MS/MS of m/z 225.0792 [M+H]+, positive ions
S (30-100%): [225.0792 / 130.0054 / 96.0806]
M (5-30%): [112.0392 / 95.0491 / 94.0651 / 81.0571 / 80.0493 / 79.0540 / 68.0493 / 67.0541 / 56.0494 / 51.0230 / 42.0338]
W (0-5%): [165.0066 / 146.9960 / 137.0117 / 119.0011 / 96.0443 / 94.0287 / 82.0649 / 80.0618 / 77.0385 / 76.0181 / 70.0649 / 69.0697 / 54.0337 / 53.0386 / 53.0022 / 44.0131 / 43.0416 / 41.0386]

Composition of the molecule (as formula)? C11H13ClN2O. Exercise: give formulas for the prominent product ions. 130.0054 C5H5ClNO+; 96.0806 C6H10N+; 94.0651 C6H8N+. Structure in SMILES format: c1(Cl)ccc(OCC2CC3CC3N2)cn1. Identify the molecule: Ropanicant. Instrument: Orbitrap ID-X, MSn scans merged into one pseudo-MS2. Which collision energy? stepped or merged NCE 20/30/40/45/60.
